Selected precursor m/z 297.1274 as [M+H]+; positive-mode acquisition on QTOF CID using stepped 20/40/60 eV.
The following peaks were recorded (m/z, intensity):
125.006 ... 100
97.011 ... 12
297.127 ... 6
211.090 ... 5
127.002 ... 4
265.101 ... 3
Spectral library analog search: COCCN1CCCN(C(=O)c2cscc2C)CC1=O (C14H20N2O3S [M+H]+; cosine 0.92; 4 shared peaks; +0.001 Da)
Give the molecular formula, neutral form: C14H20N2O3S
Determine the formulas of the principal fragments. 211.090 C10H15N2OS+, 125.006 C6H5OS+, 97.011 C5H5S+
Functional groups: amide, methoxy, piperazine, thiophene
Give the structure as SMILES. COCCC(=O)N1CCN(C(=O)c2cscc2C)CC1
